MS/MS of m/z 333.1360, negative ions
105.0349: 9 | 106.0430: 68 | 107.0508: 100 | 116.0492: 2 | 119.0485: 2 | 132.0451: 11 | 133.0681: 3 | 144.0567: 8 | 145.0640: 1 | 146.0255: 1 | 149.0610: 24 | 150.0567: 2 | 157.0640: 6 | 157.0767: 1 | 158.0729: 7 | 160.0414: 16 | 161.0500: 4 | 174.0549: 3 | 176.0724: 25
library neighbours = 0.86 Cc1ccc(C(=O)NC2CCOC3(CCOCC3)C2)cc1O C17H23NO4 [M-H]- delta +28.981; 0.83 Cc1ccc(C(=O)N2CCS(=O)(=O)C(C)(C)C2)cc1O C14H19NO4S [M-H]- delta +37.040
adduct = [M-H]-
formula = C19H18N4O2
fragments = 176.0724 C10H10NO2-, 107.0508 C7H7O-, 106.0430 C5H4N3-
smiles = Cc1ccc(C(=O)N2CCn3c(nnc3-c3ccccc3)C2)cc1O
instrument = Bruker timsTOF Pro 2
collision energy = 60 eV
ccs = 189.4
